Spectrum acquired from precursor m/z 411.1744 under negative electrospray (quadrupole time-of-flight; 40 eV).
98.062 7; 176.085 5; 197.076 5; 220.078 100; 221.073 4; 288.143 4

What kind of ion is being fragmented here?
[M+HCOO]-
Candidate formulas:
C19H24F2N2O3 (+1.9 ppm), C13H26N4O8 (+3.1 ppm), C19H27ClF4 (+6.7 ppm); 62 CHNOPSFCl formulas within 10 ppm
Which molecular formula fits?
C19H24F2N2O3
Anyone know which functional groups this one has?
amide; benzene ring; piperidine; aryl fluoride
Deduced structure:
CNC(=O)C1CCN(C(=O)C2(c3ccc(F)cc3F)CCOCC2)CC1
